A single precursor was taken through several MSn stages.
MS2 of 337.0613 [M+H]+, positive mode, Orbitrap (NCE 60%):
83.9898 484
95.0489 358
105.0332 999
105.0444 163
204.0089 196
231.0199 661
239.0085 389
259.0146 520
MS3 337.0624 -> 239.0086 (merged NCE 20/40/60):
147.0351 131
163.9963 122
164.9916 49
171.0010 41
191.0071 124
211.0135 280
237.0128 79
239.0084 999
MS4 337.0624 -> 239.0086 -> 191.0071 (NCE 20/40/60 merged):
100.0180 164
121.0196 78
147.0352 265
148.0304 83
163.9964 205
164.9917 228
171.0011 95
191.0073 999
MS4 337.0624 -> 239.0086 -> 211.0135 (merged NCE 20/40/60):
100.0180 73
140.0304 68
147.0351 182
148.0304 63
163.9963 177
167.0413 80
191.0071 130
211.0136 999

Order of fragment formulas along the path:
C16H12F3N2OS+ -(C6H7F)-> C10H5F2N2OS+ -(CHFO)-> C9H4FN2S+
C16H12F3N2OS+ -(C6H7F)-> C10H5F2N2OS+ -(CO)-> C9H5F2N2S+
Q: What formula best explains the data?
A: C16H11F3N2OS
Q: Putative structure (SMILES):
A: Cc1cc(C(F)(F)F)nc2sc(C(=O)c3ccccc3)c(N)c12
